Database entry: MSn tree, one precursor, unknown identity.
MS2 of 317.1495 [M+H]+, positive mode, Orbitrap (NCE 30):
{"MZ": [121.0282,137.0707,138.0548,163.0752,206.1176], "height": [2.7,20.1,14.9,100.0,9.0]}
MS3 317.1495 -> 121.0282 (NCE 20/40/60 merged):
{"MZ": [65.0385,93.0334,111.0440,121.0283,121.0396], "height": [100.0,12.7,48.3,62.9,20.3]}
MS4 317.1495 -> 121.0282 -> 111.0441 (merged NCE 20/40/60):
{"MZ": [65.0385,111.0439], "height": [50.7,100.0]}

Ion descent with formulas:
C17H21N2O4+ -(C10H16N2O2)-> C7H5O2+
Q: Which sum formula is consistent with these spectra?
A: C17H20N2O4
Q: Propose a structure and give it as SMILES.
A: CCCOc1cccc(C(=O)NCCNC(=O)c2ccco2)c1
